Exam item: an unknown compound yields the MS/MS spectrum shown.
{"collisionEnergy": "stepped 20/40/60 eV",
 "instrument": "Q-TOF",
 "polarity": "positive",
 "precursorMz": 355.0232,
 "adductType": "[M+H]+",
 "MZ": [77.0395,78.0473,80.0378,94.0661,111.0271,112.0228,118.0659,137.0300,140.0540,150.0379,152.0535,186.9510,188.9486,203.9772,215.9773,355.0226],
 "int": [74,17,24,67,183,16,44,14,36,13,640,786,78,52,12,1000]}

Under [M+H]+, neutral M equals 355.0232 - 1.0073 = 354.0159 Da.
Elemental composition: C13H15BrN4OS, +2.6 ppm, RDBE 8.
Consistent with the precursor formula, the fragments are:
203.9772 C5H7BrN3O+, loss of C8H9NS
186.9510 C5H4BrN2O+, loss of C8H12N2S
152.0535 C8H10NS+, loss of C5H6BrN3O
140.0540 C7H10NS+, loss of C6H6BrN3O
111.0271 C6H7S+, loss of C7H9BrN4O
We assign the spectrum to 4-[1-(4-bromo-1-methyl-1H-pyrazole-3-carbonyl)pyrrolidin-2-yl]-2-methyl-1,3-thiazole, formula C13H15BrN4OS, SMILES c1(Br)cn(C)nc1C(=O)N1CCCC1c1csc(C)n1.
This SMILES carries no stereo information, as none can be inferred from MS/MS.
